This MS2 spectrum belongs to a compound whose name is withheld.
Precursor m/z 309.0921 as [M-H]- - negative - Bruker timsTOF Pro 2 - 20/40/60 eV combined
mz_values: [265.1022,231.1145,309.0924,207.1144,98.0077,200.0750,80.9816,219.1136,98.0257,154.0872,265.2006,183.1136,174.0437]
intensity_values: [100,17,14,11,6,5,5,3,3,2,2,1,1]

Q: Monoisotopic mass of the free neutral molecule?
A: 310.0987
Q: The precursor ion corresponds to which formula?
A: C14H17N2O4S-
Q: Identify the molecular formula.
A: C14H18N2O4S
Q: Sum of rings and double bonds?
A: 7
Q: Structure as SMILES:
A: CC(C)CN1CC(C(=O)Nc2cc(C(=O)O)cs2)CC1=O
